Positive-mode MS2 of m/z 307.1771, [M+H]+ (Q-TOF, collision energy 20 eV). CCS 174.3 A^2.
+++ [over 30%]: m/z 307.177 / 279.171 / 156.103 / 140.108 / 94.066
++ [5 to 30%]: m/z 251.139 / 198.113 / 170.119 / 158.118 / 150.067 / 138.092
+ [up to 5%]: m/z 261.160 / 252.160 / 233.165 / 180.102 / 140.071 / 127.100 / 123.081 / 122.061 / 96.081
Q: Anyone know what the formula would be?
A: C15H22N4O3
Q: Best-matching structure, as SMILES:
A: O=C(O)CCC1CCCCN1C(=O)Cn1cc(C2CC2)nn1
